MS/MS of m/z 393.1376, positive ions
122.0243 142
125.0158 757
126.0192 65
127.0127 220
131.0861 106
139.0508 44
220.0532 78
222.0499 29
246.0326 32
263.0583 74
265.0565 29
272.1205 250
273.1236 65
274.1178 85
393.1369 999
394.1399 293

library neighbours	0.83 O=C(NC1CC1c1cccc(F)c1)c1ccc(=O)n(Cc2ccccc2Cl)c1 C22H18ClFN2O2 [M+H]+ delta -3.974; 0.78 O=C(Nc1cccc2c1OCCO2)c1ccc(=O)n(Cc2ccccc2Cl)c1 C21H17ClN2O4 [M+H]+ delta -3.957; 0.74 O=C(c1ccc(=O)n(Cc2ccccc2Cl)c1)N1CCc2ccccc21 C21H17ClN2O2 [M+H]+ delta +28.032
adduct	[M+H]+
candidate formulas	C15H23Cl2FN6O (+2.2 ppm), C20H24O6S (+2.5 ppm), C23H21ClN2O2 (+3.0 ppm), C13H19ClF2N8O2 (+4.0 ppm), C12H27Cl2FN6OS (-6.4 ppm); 153 CHNOPSFCl formulas within 10 ppm
formula	C23H21ClN2O2
fragments	263.0583 C13H12ClN2O2+, 220.0532 C12H11ClNO+, 131.0861 C10H11+, 125.0158 C7H6Cl+, 122.0243 C6H4NO2+
diagnostic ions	125.0158 = chlorobenzyl
smiles	O=C(NCC1(c2ccccc2)CC1)c1ccc(=O)n(Cc2ccccc2Cl)c1
instrument	Bruker timsTOF Pro 2
collision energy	20 eV
ccs	195.4
